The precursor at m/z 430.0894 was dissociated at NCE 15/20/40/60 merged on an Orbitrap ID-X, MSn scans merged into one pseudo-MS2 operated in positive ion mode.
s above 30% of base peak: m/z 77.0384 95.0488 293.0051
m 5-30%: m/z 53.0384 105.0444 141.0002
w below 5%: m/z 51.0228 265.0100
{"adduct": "[M+H]+", "neutral_mass": "429.0817", "precursor_ion": "C20H20N3O4S2+", "fragments": "293.0051 C12H9N2O3S2+; 265.0100 C11H9N2O2S2+; 141.0002 C6H5O2S+; 95.0488 C6H7O+; 77.0384 C6H5+", "diagnostic_ions": "77.0384 = phenyl", "formula": "C20H19N3O4S2", "rdbe": "13", "groups": "amide, sulfone, thioether, benzene ring", "smiles": "c1cc(SCC(=O)Nc2ccc(OCC)cc2)nnc1S(=O)(=O)c1ccccc1", "name": "2-{[6-(BENZENESULFONYL)PYRIDAZIN-3-YL]SULFANYL}-N-(4-ETHOXYPHENYL)ACETAMIDE"}
